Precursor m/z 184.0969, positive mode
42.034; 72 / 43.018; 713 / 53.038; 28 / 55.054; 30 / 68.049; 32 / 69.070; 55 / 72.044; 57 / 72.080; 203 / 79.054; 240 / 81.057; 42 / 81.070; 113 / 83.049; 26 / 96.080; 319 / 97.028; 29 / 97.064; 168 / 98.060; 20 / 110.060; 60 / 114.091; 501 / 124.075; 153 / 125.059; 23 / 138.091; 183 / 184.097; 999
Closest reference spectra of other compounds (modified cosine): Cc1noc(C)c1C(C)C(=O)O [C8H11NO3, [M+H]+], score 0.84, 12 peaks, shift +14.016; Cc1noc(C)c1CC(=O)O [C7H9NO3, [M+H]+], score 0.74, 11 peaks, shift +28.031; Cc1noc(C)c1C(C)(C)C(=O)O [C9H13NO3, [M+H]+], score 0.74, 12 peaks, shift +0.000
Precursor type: [M+H]+
What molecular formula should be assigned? C9H13NO3
Interpreted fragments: 138.091 C8H12NO+, 96.080 C6H10N+, 43.018 C2H3O+
Neutral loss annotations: CH2O2 (formic acid (or H2O + CO)) to 138.091
Deduced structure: CCC(C(=O)O)c1c(C)noc1C
Which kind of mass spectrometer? Orbitrap ID-X
Energy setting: NCE 30%
